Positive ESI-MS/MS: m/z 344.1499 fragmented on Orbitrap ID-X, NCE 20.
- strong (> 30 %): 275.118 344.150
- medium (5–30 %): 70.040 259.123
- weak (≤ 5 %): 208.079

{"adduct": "[M+H]+", "candidate_formulas": "C13H27Cl2N3O3 (-0.9 ppm), C20H17N5O (-2.0 ppm), C17H23F2NO2S (+2.5 ppm), C17H26FNOS2 (-4.0 ppm); 25 CHNOPSFCl formulas within 5 ppm", "formula": "C20H17N5O", "rdbe": "15", "groups": "amide; benzene ring; pyridine", "smiles": "c1(-c2ccc(CC)cc2)cc(C(=O)Nn2cnnc2)c2ccccc2n1"}
